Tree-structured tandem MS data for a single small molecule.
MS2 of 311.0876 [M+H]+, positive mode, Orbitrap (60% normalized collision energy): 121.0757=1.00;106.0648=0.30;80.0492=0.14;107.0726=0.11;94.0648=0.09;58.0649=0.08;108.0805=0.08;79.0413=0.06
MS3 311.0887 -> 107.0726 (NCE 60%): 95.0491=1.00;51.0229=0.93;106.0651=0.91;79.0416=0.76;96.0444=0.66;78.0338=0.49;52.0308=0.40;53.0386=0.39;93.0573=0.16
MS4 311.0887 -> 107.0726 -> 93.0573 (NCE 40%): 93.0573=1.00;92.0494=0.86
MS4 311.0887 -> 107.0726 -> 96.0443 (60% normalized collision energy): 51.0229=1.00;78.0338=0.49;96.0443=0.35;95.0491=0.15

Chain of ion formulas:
C14H19N2O2S2+ -(C7H10NO2S2)-> C7H9N+ -(CH2)-> C6H7N+
{"formula": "C14H18N2O2S2", "smiles": "Cc1cc(S(=O)(=O)N(C)C(C)c2cccnc2)sc1C"}
